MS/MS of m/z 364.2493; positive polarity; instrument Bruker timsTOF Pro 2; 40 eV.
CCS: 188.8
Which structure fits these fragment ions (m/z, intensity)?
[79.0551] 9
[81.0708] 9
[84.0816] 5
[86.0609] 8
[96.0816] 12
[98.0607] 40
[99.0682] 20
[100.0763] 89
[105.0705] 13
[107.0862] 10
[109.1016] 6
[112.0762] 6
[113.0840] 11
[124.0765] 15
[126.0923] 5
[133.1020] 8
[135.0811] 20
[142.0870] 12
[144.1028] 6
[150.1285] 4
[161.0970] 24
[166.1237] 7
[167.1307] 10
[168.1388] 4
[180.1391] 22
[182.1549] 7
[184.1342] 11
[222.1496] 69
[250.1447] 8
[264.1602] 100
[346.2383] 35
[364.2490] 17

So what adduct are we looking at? [M+H]+. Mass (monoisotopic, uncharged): 363.2410. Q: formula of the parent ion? C21H34NO4+. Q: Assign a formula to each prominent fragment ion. 346.2383 C21H32NO3+, 264.1602 C15H22NO3+, 222.1496 C13H20NO2+, 180.1391 C11H18NO+, 161.0970 C11H13O+, 135.0811 C9H11O+, 100.0763 C5H10NO+, 98.0607 C5H8NO+. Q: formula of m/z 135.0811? C9H11O+. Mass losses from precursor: H2O (water) to 346.2383. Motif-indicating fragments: 100.0763 = methylene-morpholinium. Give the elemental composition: C21H33NO4. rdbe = 6. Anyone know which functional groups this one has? alcohol, tertiary amine, benzene ring, morpholine. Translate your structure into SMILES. Cc1cccc(C)c1OCC(O)CN1CCOCC1C1CCCCC1O.
